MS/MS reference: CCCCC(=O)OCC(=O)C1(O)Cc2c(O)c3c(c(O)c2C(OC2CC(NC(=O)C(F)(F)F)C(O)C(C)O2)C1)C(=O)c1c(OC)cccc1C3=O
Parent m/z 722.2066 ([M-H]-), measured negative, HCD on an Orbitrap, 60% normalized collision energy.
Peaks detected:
321.039, 100 / 292.036, 93 / 320.031, 66 / 101.060, 64 = C5H9O2- / 335.054, 48 / 305.044, 43 / 306.052, 40 / 334.047, 36 / 293.044, 35 / 333.039, 33 / 112.001, 33 = C2HF3NO- / 294.052, 27 / 307.060, 23 / 304.036, 21 / 75.008, 18 / 361.033, 16
